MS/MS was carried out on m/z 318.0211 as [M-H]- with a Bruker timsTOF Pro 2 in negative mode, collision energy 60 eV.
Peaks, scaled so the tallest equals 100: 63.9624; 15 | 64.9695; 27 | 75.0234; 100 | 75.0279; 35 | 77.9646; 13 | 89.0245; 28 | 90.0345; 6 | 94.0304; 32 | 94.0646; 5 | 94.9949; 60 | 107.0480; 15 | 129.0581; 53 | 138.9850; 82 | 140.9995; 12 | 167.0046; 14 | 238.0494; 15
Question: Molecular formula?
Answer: C12H14ClNO5S
Question: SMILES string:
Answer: CC1(CNS(=O)(=O)c2ccc(C(=O)O)c(Cl)c2)COC1
Question: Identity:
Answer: 2-chloro-4-{[(3-methyloxetan-3-yl)methyl]sulfamoyl}benzoic acid
